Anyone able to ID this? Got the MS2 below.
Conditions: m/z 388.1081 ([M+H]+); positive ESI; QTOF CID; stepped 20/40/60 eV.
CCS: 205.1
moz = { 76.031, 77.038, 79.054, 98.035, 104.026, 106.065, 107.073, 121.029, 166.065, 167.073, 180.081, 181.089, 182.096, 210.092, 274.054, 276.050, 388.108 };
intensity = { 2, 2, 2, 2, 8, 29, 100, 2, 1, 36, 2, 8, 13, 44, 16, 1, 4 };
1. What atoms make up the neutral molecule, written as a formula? C17H17N5O4S
2. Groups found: amide, aniline nitrogen, sulfonamide, benzene ring
3. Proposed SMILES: Cc1ccc(NS(=O)(=O)c2ccc(C(=O)NCc3n[nH]c(=O)[nH]3)cc2)cc1
